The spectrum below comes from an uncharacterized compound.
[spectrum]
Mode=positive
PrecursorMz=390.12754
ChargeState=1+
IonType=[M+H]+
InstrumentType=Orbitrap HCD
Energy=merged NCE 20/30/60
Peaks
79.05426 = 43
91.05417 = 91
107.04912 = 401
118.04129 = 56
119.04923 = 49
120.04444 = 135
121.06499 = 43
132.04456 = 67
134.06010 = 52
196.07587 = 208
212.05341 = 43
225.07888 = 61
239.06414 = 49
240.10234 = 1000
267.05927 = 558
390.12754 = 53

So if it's [M+H]+, the molecule itself is 390.12754 - 1.0073 = 389.1203 Da.
Candidate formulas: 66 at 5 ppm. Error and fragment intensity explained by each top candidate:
C13H21FN7O2PS +0.9 ppm, 100%
C22H19N3O2S +1.2 ppm, 100%
C11H16FN9O6 -1.3 ppm, 100%
C19H20FN3O3S -1.7 ppm, 100%
C12H17F2N9O2S +2.2 ppm, 100%
Fragments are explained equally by C22H19N3O2S and C11H16FN9O6; identified formula C22H19N3O2S (+1.2 ppm, RDBE 15).
Proposed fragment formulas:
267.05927 C15H11N2OS+, loss of C7H9NO
107.04912 C7H7O+, loss of C15H13N3OS
91.05417 C7H7+, loss of C15H13N3O2S
79.05426 C6H7+, loss of C16H13N3O2S
Assign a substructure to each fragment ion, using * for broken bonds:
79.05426 *c1ccccc1
Compound: COc1ccccc1-c1nc(=Nc2ccccc2)sn1-c1ccccc1OC; Formula: C22H19N3O2S
